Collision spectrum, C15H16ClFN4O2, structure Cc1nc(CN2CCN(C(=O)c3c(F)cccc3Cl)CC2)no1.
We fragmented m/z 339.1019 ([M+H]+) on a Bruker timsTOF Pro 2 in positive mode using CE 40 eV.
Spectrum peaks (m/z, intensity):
W [up to 5%]: 98.0842 [C5H10N2+]. M [5 to 30%]: 226.0435 [C11H10ClFNO+]	255.0700 [C12H13ClFN2O+]	200.0278 [C9H8ClFNO+]. S [over 30%]: 156.9857 [C7H3ClFO+].
CCS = 178.0
